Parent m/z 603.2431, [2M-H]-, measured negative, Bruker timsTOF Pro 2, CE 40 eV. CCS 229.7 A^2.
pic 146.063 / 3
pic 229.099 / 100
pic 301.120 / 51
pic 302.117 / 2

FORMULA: C16H18N2O4
PRECURSOR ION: C32H35N4O8-
FRAGMENTS: 301.120 C16H17N2O4-, 229.099 C13H13N2O2-
SMILES: O=C(O)CCN(C(=O)c1ccc2c(c1)CCC(=O)N2)C1CC1
